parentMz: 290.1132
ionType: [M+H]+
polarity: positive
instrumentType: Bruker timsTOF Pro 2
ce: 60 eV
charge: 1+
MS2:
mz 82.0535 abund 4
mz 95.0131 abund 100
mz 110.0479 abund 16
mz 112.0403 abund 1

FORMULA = C14H15N3O4
SMILES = COc1ncccc1NC(=O)CCNC(=O)c1ccoc1
